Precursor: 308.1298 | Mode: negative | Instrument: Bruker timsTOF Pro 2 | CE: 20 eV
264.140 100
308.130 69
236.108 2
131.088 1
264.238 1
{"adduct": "[M-H]-", "candidate_formulas": "C19H19NO3 (+1.9 ppm), C14H19F4NO2 (+6.1 ppm), C14H25F2NS2 (-8.3 ppm); 32 CHNOPSFCl formulas within 10 ppm", "formula": "C19H19NO3", "fragments": "264.140 C18H18NO-", "rdbe": "11", "name": "3-(1-ethyl-1,2,3,4-tetrahydroisoquinoline-2-carbonyl)benzoic acid", "smiles": "c12ccccc1CCN(C(=O)c1cccc(C(=O)O)c1)C2CC"}
